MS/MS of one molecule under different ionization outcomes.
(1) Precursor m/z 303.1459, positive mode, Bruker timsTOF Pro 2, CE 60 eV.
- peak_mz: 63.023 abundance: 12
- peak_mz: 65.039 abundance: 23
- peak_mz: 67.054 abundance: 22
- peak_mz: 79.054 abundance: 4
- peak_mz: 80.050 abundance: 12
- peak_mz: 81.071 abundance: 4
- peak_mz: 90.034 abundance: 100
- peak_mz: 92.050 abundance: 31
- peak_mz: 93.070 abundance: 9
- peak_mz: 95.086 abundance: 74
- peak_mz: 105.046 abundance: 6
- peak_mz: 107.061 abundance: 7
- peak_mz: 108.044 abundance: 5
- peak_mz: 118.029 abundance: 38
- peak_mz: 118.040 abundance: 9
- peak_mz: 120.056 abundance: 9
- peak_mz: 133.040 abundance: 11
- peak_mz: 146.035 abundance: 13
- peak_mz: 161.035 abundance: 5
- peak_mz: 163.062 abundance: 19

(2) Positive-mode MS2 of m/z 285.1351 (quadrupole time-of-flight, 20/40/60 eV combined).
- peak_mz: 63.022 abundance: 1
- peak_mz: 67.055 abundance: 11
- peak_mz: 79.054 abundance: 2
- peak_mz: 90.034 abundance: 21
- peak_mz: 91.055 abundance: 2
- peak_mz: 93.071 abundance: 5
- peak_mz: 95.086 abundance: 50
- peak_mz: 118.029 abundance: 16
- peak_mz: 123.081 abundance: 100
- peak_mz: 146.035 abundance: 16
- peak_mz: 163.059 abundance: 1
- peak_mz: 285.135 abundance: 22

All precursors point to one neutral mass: 302.1386 from 303.1459 as [M+H]+; 302.1384 from 285.1351 as [M+H-H2O]+.
FORMULA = C15H18N4O3
FRAGMENTS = from the [M+H]+ precursor, 163.062 C7H7N4O+, 95.086 C7H11+, 92.050 C6H6N+, 67.054 C5H7+, 65.039 C5H5+
SMILES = [nH]1nnc2cc(C(=O)NC3(C)CCCCC3C(=O)O)ccc12
